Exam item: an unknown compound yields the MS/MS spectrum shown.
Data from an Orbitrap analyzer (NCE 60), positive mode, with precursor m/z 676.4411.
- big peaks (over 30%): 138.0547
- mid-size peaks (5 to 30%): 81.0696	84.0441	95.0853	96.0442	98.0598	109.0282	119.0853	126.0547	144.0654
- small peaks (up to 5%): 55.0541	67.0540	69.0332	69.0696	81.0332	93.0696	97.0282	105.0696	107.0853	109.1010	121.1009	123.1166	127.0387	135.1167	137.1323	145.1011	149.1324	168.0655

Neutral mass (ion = [M+H]+): 676.4411 - 1.0073 = 675.4338 Da.
5 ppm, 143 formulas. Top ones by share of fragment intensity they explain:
C33H62ClN5O7 +0.1 ppm, 100%
C32H62N5O8P +0.3 ppm, 100%
C37H56F3N5O3 +0.4 ppm, 100%
C38H61NO9 -1.2 ppm, 100%
Coverage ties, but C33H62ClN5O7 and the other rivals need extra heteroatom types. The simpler C38H61NO9 is right (-1.2 ppm; RDBE 9).
Reading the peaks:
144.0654 C6H10NO3+, loss of C32H52O6
138.0547 C7H8NO2+, loss of C31H54O7
126.0547 C6H8NO2+, loss of C32H54O7
98.0598 C5H8NO+, loss of C33H54O8
96.0442 C5H6NO+, loss of C33H56O8
95.0853 C7H11+, loss of C31H51NO9
84.0441 C4H6NO+, loss of C34H56O8
The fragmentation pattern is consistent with CC(=O)NC1C(OC2CCC3(C)C(CCC4(C)C3CC=C3C5CC(C)(C)CCC5(C(=O)O)C(O)CC34C)C2(C)C)OC(CO)C(O)C1O, formula C38H61NO9.
Identify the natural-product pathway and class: Terpenoids > Triterpenoids > Oleanane triterpenoids
Family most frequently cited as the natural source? Fabaceae
